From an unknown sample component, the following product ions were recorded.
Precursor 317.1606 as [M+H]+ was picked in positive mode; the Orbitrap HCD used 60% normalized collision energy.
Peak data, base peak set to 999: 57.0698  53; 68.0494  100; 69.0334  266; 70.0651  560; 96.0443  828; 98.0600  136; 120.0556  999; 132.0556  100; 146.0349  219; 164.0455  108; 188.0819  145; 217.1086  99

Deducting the [M+H]+ adduct from the precursor gives 317.1606 - 1.0073 = 316.1533 Da.
Filtering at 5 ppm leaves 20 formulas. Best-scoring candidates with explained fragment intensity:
C16H20N4O3 -0.7 ppm, 100%
C10H21N8O2P +2.6 ppm, 90%
C9H17FN10O2 +4.2 ppm, 94%
Best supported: C16H20N4O3, mass error -0.7 ppm, RDBE 9.
Fragment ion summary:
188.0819 C10H10N3O+, loss of C6H11NO2
164.0455 C7H6N3O2+, loss of C9H15NO
146.0349 C7H4N3O+, loss of C9H17NO2
132.0556 C7H6N3+, loss of C9H15NO3
120.0556 C6H6N3+, loss of C10H15NO3
98.0600 C5H8NO+, loss of C11H13N3O2
96.0443 C5H6NO+, loss of C11H15N3O2
70.0651 C4H8N+, loss of C12H13N3O3; pyrrolinium (proline/pyrrolidine immonium)
69.0334 C4H5O+, loss of C12H16N4O2
The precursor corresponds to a C16H20N4O3 species with structure CC(C)(C)OC(=O)N1CCC(c2nc(-c3ccccn3)no2)C1.
